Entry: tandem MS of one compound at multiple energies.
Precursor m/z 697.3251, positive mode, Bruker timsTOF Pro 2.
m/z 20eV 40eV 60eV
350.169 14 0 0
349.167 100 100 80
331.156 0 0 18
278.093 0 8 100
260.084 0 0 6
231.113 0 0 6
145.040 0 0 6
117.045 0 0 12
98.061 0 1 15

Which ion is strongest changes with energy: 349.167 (C20H21N4O2+) at the low end, 278.093 (C16H12N3O2+) at the high end.
Q: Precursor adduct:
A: [2M+H]+
Q: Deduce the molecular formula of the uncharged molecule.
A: C20H20N4O2
Q: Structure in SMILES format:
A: Cc1nc(C(=O)Nc2cccc(C(=O)N3CCCC3)c2C)ccc1C#N
Q: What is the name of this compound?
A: 5-cyano-6-methyl-N-[2-methyl-3-(pyrrolidine-1-carbonyl)phenyl]pyridine-2-carboxamide
